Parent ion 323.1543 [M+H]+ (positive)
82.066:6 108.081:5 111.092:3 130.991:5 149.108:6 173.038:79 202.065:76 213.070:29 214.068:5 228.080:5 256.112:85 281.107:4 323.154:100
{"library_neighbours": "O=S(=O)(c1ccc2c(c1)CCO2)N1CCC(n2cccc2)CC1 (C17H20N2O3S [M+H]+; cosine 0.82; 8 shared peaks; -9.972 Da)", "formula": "C15H22N4O2S", "fragments": "281.107 C12H17N4O2S+; 256.112 C11H18N3O2S+; 228.080 C9H14N3O2S+; 213.070 C9H13N2O2S+; 149.108 C9H13N2+; 130.991 C3H3N2O2S+; 108.081 C7H10N+; 82.066 C5H8N+", "smiles": "CC(C)n1cc(S(=O)(=O)N2CCC(n3cccc3)CC2)cn1", "name": "1-{[1-(propan-2-yl)-1H-pyrazol-4-yl]sulfonyl}-4-(1H-pyrrol-1-yl)piperidine", "instrument": "Bruker timsTOF Pro 2", "collision_energy": "20 eV", "ccs": "179.5"}
